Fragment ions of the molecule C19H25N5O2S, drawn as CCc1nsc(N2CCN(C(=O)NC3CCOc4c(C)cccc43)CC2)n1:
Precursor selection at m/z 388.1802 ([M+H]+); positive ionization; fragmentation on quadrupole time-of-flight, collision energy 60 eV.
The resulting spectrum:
85.0763[7]  91.0546[39]  101.0171[14]  102.0380[4]  103.0547[7]  104.0620[5]  115.0328[21]  115.0546[4]  117.0707[22]  119.0862[100]  127.0330[25]  129.0705[7]  130.0440[4]  132.0576[12]  143.0278[6]  144.0596[5]  147.0813[48]  156.0594[13]  199.1021[30]  225.0816[5]
CCS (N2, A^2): 183.0
